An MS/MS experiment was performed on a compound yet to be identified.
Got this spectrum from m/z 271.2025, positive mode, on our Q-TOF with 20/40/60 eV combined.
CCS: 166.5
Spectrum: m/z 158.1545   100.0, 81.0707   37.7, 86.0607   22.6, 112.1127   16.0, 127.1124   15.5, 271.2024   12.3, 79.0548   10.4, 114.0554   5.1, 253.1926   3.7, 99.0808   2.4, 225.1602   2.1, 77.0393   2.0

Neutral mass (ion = [M+H]+): 271.2025 - 1.0073 = 270.1952 Da.
The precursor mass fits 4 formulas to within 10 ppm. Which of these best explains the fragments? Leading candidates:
C14H26N2O3 +3.3 ppm, 99%
C12H23FN6 -5.9 ppm, 30%
C14H26F4 -6.8 ppm, 0%
C7H23FN8O2 +9.0 ppm, 1%
Note: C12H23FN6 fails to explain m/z 86.0607, but C14H26N2O3 accounts for it as C4H8NO+.
Going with C14H26N2O3 here - most fragments fit it, +3.3 ppm off, RDBE 3.
Explained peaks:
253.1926 C14H25N2O2+, loss of water (H2O)
158.1545 C9H20NO+, loss of C5H7NO2
127.1124 C8H15O+, loss of C6H12N2O2
114.0554 C5H8NO2+, loss of C9H19NO
112.1127 C7H14N+, loss of C7H13NO3
86.0607 C4H8NO+, loss of C10H19NO2
81.0707 C6H9+, loss of C8H18N2O3
79.0548 C6H7+, loss of C8H20N2O3
Identified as CCOC1CC(N(C)C(=O)C2(N)CC(O)C2)C1(C)C (molecular formula C14H26N2O3).
